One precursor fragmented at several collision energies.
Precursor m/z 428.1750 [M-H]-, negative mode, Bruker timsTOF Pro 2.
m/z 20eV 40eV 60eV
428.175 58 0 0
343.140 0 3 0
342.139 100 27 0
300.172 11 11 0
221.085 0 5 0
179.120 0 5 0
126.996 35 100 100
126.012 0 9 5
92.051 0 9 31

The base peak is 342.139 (C19H21ClN3O-) when the collision energy is low and 126.996 (C6H4ClO-) when it is high.
{"fragments": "342.139 C19H21ClN3O-, 300.172 C17H22N3O2-, 126.996 C6H4ClO-, 92.051 C6H6N-", "formula": "C23H28ClN3O3", "smiles": "CC(C)(Oc1ccc(Cl)cc1)C(=O)NC1CCN(CC(=O)Nc2ccccc2)CC1"}
